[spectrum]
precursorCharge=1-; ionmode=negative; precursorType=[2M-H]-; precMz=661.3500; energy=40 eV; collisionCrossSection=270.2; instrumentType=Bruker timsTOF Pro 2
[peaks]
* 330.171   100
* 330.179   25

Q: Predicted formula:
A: C19H25NO4
Q: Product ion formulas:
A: 330.171 C19H24NO4-
